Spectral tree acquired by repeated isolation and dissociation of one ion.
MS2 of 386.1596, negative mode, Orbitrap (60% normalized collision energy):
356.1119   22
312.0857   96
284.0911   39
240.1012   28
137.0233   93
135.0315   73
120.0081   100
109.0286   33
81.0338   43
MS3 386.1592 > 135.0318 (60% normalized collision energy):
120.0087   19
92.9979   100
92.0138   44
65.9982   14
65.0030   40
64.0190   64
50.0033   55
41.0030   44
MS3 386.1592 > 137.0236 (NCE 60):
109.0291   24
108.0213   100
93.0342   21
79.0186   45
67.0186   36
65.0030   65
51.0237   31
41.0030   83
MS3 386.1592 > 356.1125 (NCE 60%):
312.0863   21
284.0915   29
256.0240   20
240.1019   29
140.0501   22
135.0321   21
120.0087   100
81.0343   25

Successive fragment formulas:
C21H24NO6- -(C14H19O4)-> C7H5NO2-
C21H24NO6- -(C2H6)-> C19H18NO6-
Adduct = [M-H]-
Formula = C21H25NO6
Smiles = COc1cc(C(=O)Nc2ccc(C(=O)OCC(C)C)cc2)cc(OC)c1OC
